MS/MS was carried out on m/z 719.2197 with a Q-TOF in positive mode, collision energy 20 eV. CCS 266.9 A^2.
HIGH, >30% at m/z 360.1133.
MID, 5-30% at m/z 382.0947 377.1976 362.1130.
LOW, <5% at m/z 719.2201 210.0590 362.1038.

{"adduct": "[2M+H]+", "formula": "C16H17N5O3S", "rdbe": "11"}
